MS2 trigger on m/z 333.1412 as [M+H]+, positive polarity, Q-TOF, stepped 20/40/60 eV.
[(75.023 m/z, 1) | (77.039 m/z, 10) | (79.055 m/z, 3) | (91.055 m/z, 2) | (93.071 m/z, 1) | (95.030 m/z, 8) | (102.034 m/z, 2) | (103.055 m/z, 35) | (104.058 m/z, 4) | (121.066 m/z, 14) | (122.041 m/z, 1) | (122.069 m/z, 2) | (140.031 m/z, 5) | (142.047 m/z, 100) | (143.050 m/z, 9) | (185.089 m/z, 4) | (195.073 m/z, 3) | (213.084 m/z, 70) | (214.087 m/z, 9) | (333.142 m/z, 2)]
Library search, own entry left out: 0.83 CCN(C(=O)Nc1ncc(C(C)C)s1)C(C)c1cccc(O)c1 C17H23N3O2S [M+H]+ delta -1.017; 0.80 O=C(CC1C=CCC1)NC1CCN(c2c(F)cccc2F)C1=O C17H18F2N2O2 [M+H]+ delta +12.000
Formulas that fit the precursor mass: C18H18F2N2O2 (+0.9 ppm), C15H22ClF5 (+2.7 ppm), C17H23ClF2O2 (-4.6 ppm), C24H16N2 (+7.8 ppm); 62 CHNOPSFCl formulas within 10 ppm
What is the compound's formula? C18H18F2N2O2
What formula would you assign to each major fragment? 213.084 C10H11F2N2O+; 142.047 C7H6F2N+; 140.031 C7H4F2N+; 95.030 C6H4F+; 77.039 C6H5+
Substructure-indicative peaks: 91.055 = benzyl/tropylium; 77.039 = phenyl
What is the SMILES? O=C1C(NC(CO)c2ccccc2)CCN1c1c(F)cccc1F
